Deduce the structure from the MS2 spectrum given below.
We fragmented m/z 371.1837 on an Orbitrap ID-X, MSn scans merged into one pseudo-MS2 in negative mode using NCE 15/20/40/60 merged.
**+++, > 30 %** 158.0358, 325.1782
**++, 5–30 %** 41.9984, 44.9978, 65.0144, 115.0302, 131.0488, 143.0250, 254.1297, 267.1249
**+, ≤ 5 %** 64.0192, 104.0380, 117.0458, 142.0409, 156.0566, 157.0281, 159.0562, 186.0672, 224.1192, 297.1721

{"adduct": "[M+HCOO]-", "neutral_losses": "CH2O2 (formic acid from the adduct) to 325.1782", "formula": "C17H22N6O", "groups": "urea, benzene ring, pyrrolidine", "smiles": "C1CC1C1CCN(C(=O)Nc2cccc(-c3nnnn3CC)c2)C1"}
